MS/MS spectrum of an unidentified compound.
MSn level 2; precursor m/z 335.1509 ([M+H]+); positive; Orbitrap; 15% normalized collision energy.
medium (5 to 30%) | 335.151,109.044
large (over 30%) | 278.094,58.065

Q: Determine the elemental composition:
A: C16H19FN4O3
Q: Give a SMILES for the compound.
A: Cn1c(C(C)(C)N)nc(C(=O)NCc2ccc(F)cc2)c(O)c1=O
